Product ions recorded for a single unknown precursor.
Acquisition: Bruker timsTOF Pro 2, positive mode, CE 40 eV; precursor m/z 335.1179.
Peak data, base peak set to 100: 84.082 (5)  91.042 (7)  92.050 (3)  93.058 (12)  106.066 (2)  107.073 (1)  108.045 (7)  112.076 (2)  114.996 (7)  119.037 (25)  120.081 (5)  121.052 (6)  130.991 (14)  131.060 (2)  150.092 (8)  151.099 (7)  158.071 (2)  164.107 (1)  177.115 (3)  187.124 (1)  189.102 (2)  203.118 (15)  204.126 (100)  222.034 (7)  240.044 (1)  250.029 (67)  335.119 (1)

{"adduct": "[M+H]+", "neutral_mass": "334.1100", "neutral_losses": "C5H11N (piperidine) to 250.029", "formula": "C15H18N4O3S", "smiles": "O=C(c1cccc(NS(=O)(=O)c2cn[nH]c2)c1)N1CCCCC1"}
